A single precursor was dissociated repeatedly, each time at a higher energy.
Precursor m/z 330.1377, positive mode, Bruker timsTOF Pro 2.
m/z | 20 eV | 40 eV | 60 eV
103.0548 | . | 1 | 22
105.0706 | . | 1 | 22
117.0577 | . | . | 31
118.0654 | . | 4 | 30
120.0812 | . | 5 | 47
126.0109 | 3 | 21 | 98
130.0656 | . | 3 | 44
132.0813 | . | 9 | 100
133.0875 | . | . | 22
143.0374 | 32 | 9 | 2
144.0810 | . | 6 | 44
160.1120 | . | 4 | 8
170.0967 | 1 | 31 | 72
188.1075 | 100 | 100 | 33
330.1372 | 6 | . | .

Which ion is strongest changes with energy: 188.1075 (C12H14NO+) at the low end, 132.0813 (C9H10N+) at the high end.
- What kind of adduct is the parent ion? [M+H]+
- Can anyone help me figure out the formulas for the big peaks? 188.1075 C12H14NO+, 170.0967 C12H12N+, 144.0810 C10H10N+, 143.0374 C6H8ClN2+, 132.0813 C9H10N+, 130.0656 C9H8N+, 126.0109 C6H5ClN+, 120.0812 C8H10N+
- Anyone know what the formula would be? C18H20ClN3O
- What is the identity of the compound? 1-[3-(1-{[(5-chloropyridin-2-yl)methyl]amino}ethyl)phenyl]pyrrolidin-2-one
- Assigned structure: n1cc(Cl)ccc1CNC(C)c1cccc(N2CCCC2=O)c1
